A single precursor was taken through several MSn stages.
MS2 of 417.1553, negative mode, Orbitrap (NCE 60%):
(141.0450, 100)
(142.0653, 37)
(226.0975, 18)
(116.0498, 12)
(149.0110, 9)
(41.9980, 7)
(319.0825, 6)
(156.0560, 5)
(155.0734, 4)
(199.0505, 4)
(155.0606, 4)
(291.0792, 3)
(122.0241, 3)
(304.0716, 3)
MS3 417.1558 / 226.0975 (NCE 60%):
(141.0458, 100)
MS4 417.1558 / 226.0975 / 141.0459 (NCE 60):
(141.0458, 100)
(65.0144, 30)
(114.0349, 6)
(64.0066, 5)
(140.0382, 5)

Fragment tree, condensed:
C23H21N4O4-, minus C10H9NO3 gives C13H12N3O-, minus C4H7NO gives C9H5N2-
- Adduct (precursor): [M-H]-
- Formula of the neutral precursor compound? C23H22N4O4
- What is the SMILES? CCCc1nnc(-c2cc3ccccc3n2CC(=O)Nc2ccc3c(c2)OCCO3)o1
